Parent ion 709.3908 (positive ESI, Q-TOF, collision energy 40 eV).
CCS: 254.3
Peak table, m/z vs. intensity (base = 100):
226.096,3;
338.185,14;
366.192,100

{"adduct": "[2M+Na]+", "formula": "C18H25N5O2", "precursor_ion": "C36H50N10NaO4+", "smiles": "CC1CCC(O)(Cn2nnc(CN(C)C(=O)c3ccccc3)n2)CC1"}
